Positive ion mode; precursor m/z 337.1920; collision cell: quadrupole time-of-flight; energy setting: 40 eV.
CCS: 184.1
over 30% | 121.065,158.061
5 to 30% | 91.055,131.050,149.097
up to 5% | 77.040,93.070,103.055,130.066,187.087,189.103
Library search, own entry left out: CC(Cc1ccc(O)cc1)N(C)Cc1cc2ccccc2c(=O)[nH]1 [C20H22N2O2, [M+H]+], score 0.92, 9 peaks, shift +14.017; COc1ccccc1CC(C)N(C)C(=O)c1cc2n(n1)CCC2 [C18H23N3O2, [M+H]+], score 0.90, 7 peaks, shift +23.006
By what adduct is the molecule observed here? [M+H]+
Candidate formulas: C16H27F3N2S (+0.1 ppm), C21H24N2O2 (+2.8 ppm), C16H24F4N2O (+6.7 ppm); 31 CHNOPSFCl formulas within 10 ppm
What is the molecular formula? C21H24N2O2
Assigned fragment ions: 158.061 C10H8NO+; 149.097 C10H13O+; 131.050 C9H7O+; 121.065 C8H9O+; 91.055 C7H7+
Which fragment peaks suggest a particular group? 91.055 = benzyl/tropylium
Substructures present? methoxy; tertiary amine; benzene ring; pyridine
Give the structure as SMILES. c1ccc(OC)cc1C(CC)N(C)Cc1cc2ccccc2c(=O)[nH]1
